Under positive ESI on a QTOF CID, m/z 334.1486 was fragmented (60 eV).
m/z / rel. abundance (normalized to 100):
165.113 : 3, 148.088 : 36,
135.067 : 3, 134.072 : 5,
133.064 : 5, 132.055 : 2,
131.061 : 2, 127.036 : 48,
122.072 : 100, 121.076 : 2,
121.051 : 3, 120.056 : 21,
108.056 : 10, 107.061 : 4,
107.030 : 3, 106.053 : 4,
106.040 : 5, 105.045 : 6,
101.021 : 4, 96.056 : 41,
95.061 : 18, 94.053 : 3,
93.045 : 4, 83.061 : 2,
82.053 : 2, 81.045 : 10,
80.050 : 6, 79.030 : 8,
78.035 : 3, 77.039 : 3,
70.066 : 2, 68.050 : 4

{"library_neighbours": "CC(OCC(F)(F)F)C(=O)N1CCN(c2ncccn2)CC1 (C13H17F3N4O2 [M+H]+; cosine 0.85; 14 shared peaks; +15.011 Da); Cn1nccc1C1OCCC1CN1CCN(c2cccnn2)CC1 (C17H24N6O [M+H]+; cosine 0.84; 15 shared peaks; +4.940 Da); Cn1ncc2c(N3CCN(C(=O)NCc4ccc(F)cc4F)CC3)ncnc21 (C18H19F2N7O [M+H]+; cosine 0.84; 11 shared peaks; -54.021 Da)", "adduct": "[M+H]+", "formula": "C16H17F2N5O", "fragments": "127.036 C7H5F2+; 108.056 C5H6N3+; 105.045 C6H5N2+; 96.056 C4H6N3+; 95.061 C5H7N2+", "smiles": "N1(C(=O)NCc2cc(F)ccc2F)CCN(c2cccnn2)CC1", "name": "N-[(2,5-difluorophenyl)methyl]-4-(pyridazin-3-yl)piperazine-1-carboxamide"}
